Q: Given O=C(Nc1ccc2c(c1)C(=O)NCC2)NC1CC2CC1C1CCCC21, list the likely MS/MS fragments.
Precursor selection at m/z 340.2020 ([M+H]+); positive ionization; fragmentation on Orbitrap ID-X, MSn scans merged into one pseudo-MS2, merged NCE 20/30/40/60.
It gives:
67.054 ... 32 = C5H7+; 79.054 ... 13 = C6H7+; 91.054 ... 15 = C7H7+; 93.070 ... 21 = C7H9+; 118.065 ... 12 = C8H8N+; 120.081 ... 18 = C8H10N+; 128.049 ... 27 = C9H6N+; 135.117 ... 24 = C10H15+;
144.044 ... 11 = C9H6NO+; 146.060 ... 43 = C9H8NO+; 152.143 ... 13 = C10H18N+; 163.087 ... 11 = C9H11N2O+; 171.055 ... 13 = C10H7N2O+; 189.066 ... 100 = C10H9N2O2+; 206.093 ... 86 = C10H12N3O2+; 340.202 ... 34 = C20H26N3O2+
